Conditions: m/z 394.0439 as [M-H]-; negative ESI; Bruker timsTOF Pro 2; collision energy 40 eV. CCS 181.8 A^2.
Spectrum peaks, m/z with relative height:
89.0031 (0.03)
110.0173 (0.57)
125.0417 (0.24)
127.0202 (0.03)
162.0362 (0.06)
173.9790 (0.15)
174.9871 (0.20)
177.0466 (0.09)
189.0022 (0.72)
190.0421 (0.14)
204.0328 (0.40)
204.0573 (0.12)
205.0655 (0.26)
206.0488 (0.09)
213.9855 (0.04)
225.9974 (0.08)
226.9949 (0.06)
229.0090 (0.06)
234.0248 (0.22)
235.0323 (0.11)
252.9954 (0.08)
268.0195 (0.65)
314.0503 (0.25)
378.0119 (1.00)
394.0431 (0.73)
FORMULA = C17H15ClFN3O3S
SMILES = COc1cc(S(=O)(=O)Nc2ccnn2Cc2ccc(Cl)cc2)ccc1F
NAME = N-{1-[(4-chlorophenyl)methyl]-1H-pyrazol-5-yl}-4-fluoro-3-methoxybenzene-1-sulfonamide
